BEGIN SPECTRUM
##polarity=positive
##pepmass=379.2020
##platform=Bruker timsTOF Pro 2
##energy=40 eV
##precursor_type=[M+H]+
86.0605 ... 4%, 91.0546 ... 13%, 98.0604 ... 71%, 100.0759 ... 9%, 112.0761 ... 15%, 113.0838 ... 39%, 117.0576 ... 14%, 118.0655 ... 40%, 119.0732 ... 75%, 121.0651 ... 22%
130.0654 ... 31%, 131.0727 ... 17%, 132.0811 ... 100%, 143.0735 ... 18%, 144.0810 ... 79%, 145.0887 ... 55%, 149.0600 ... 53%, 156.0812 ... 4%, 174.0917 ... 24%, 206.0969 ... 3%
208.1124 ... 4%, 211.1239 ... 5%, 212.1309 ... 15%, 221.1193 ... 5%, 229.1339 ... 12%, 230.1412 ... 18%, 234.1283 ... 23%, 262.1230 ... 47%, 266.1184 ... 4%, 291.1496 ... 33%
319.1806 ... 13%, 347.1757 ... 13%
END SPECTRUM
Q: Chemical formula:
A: C23H26N2O3
Q: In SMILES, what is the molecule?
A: COC(=O)c1ccc(CN2CC(CCN3CCCC3=O)c3ccccc32)cc1
Q: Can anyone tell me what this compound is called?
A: methyl 4-({3-[2-(2-oxopyrrolidin-1-yl)ethyl]-2,3-dihydro-1H-indol-1-yl}methyl)benzoate
